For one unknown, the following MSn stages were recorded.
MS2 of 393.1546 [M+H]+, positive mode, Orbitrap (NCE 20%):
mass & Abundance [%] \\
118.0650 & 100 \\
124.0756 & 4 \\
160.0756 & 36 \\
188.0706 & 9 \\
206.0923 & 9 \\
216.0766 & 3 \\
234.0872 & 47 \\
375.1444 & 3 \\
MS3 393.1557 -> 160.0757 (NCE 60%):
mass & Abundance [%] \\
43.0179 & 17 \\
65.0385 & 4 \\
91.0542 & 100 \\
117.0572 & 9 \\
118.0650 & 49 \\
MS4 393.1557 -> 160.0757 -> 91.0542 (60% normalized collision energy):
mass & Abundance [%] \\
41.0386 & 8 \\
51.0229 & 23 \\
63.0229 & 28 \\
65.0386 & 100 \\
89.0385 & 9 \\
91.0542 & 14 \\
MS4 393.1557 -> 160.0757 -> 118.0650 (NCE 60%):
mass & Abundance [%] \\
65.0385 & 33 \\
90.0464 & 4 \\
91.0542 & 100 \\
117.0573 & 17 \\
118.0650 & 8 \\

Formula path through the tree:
C21H21N4O4+ -(C11H11N3O3)-> C10H10NO+ -(C3H3NO)-> C7H7+
C21H21N4O4+ -(C11H11N3O3)-> C10H10NO+ -(C2H2O)-> C8H8N+
Q: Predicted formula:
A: C21H20N4O4
Q: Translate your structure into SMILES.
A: c1cccc(NC(=O)Cc2noc(C3Cc4ccccc4N3C(C)=O)n2)c1OC
